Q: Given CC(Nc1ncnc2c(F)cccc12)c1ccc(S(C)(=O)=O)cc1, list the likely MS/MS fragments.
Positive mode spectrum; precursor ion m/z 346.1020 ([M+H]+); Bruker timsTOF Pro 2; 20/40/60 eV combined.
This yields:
(77.039,3); (103.055,4); (121.065,14); (127.030,3); (147.036,20); (164.063,100)
(183.048,3); (346.103,53)
